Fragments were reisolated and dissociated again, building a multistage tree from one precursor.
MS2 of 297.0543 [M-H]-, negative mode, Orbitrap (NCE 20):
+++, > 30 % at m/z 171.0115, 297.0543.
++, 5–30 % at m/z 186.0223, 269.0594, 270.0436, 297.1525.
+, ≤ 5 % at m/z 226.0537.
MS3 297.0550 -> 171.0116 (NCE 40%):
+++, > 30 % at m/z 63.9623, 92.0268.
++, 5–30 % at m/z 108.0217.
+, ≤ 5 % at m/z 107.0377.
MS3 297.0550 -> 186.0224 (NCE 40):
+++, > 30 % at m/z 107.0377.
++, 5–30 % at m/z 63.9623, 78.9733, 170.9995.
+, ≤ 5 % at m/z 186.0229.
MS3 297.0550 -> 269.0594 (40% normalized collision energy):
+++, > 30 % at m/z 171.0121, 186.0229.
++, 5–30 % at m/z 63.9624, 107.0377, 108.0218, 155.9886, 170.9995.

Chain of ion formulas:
C12H13N2O5S- -(C5H6N2O2)-> C7H7O3S-
C12H13N2O5S- -(C5H5NO2)-> C7H8NO3S-
C12H13N2O5S- -(CO)-> C11H13N2O4S-
Composition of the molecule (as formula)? C12H14N2O5S
Any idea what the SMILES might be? COc1ccc(S(=O)(=O)NC2CCC(=O)NC2=O)cc1
